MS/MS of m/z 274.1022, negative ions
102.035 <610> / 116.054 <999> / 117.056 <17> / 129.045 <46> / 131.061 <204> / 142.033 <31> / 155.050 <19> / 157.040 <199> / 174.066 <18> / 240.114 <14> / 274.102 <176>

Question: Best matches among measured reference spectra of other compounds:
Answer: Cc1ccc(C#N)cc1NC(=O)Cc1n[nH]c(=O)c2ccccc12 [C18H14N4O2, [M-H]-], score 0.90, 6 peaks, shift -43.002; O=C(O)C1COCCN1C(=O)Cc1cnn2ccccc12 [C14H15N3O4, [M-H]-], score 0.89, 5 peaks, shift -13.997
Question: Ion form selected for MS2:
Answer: [M-H]-
Question: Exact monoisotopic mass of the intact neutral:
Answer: 275.1092
Question: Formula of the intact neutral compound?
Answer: C14H17N3OS
Question: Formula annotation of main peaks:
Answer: 157.040 C9H5N2O-, 131.061 C8H7N2-, 129.045 C8H5N2-, 116.054 C5H10NS-, 102.035 C7H4N-
Question: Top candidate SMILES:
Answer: N#Cc1cccc(CNC(=O)NC2CCCSC2)c1
Question: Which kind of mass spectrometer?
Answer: Bruker timsTOF Pro 2
Question: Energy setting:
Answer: 20/40/60 eV combined
Question: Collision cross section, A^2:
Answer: 170.5
